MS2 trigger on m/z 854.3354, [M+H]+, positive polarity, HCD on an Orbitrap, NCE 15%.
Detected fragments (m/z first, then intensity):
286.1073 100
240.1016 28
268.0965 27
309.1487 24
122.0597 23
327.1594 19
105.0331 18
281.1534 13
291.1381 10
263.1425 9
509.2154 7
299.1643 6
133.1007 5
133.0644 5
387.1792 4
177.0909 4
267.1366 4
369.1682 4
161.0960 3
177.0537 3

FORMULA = C47H51NO14
SMILES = CC(=O)OC1C(=O)C2(C)C(O)CC3OCC3(OC(C)=O)C2C(OC(=O)c2ccccc2)C2(O)CC(OC(=O)C(O)C(NC(=O)c3ccccc3)c3ccccc3)C(C)=C1C2(C)C
